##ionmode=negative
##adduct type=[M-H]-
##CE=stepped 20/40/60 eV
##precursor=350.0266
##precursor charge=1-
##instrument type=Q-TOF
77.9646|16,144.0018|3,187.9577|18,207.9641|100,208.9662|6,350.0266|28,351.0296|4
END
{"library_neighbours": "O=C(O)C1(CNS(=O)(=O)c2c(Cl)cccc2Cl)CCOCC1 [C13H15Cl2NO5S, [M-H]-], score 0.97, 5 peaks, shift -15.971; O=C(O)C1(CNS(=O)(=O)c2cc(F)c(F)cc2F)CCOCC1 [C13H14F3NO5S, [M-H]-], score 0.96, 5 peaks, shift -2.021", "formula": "C13H15ClFNO5S", "smiles": "O=C(O)C1(CNS(=O)(=O)c2cccc(Cl)c2F)CCOCC1"}
